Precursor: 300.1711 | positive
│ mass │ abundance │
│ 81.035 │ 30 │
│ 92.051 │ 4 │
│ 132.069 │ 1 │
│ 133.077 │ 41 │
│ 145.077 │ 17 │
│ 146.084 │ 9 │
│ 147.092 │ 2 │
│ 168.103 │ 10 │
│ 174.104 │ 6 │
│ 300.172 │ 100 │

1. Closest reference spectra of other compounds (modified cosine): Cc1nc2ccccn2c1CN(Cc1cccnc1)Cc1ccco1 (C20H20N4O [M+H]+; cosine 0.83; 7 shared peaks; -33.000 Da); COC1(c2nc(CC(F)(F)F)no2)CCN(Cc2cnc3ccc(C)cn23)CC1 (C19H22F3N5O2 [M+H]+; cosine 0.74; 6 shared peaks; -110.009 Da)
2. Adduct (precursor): [M+H]+
3. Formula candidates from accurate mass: C8H23FN7O2P (+1.1 ppm), C17H21N3O2 (+1.5 ppm), C13H27ClFNO3 (-8.4 ppm), C11H26ClN3O4 (+8.8 ppm); 23 CHNOPSFCl formulas within 10 ppm
4. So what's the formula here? C17H21N3O2
5. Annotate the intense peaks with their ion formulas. 174.104 C10H12N3+; 168.103 C9H14NO2+; 146.084 C9H10N2+; 145.077 C9H9N2+; 133.077 C8H9N2+; 92.051 C6H6N+; 81.035 C5H5O+
6. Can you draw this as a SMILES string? COCCN(Cc1ccco1)Cc1cnc2cc(C)ccn12
7. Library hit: [(furan-2-yl)methyl](2-methoxyethyl)({7-methylimidazo[1,2-a]pyridin-3-yl}methyl)amine
8. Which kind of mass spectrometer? Bruker timsTOF Pro 2
9. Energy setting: 20/40/60 eV combined
10. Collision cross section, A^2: 166.3
